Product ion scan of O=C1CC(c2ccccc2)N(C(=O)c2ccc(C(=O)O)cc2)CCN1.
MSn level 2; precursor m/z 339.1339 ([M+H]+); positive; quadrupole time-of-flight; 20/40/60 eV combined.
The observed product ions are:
77.0394 13 C6H5+
103.0548 62 C8H7+
121.0291 10 C7H5O2+
131.0497 100 C9H7O+
149.0246 41 C8H5O3+
173.1079 3 C11H13N2+
191.0824 9 C10H11N2O2+
192.0661 10 C10H10NO3+
209.0931 4 C10H13N2O3+
